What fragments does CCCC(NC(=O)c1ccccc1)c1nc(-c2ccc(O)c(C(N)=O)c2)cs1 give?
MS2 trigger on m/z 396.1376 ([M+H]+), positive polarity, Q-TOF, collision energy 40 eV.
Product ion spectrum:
77.0397 <3%>
105.0343 <12%>
202.0699 <3%>
216.0125 <12%>
230.0644 <10%>
246.0832 <3%>
258.0597 <100%>
